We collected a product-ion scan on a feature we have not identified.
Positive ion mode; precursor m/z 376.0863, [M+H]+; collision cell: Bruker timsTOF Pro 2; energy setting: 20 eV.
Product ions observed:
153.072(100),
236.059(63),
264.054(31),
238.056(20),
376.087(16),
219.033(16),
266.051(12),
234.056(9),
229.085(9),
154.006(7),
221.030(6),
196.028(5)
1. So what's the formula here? C18H15ClFN3O3
2. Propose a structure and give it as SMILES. CCC(Oc1ccccc1F)C(=O)Nc1nonc1-c1ccc(Cl)cc1
